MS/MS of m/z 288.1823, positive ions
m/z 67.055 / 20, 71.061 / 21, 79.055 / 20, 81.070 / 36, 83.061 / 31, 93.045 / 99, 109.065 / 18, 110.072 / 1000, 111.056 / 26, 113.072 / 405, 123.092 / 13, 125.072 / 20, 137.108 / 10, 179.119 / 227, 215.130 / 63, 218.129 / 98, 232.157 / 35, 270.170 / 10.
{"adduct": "[M+H]+", "neutral_mass": "287.1746", "formula": "C15H21N5O", "smiles": "CCc1nnc(CC2CCC(Nc3ncc(C)cn3)C2)o1", "instrument": "Bruker timsTOF Pro 2", "collision_energy": "40 eV", "ccs": "167.6"}
